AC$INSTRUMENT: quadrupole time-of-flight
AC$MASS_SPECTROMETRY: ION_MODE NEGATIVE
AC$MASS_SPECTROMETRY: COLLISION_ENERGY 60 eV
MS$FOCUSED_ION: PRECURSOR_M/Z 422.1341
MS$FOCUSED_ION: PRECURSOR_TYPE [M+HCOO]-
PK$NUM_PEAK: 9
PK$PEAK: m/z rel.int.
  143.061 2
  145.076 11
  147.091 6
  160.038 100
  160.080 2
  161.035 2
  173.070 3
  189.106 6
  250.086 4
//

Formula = C19H18F3N3O2
Groups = amide; urea; benzene ring; trifluoromethyl
Smiles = CC(=O)Nc1cccc2c1CCN(C(=O)Nc1ccc(C(F)(F)F)cc1)C2
